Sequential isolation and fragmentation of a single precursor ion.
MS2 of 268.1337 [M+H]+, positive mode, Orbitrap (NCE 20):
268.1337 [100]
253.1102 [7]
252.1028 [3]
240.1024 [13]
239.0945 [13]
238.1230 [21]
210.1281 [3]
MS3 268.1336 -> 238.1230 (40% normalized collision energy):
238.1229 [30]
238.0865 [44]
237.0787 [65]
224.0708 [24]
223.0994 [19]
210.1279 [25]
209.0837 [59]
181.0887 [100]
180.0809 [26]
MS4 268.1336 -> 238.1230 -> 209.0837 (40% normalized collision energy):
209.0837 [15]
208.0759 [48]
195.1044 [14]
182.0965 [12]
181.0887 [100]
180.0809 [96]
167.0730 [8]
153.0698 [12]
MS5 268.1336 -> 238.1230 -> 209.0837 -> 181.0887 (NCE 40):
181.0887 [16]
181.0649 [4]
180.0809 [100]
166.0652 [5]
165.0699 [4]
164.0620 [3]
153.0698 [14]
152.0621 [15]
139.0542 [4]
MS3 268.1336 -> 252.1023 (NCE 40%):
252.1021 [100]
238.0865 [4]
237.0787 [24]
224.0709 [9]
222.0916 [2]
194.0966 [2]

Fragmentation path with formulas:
C17H18NO2+ -(CH2O)-> C16H16NO+ -(C2H5)-> C14H11NO+ -(CO)-> C13H11N+
C17H18NO2+ -(CH4)-> C16H14NO2+
Candidate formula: C17H17NO2. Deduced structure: CCc1cccc2c1N(C)Cc1cc3c(cc1-2)OCO3. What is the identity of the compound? HLY78.
